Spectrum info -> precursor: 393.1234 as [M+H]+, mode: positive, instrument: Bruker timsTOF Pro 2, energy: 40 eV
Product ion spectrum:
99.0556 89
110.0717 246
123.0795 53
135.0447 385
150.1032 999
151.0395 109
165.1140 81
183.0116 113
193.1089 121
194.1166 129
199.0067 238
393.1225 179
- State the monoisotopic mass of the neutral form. 392.1154
- Which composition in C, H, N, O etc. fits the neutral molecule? C17H20N4O5S
- What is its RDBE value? 10
- Deduced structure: c12ccc(S(=O)(=O)NC3CCCN(c4ccnn4C)C3=O)cc1OCCO2
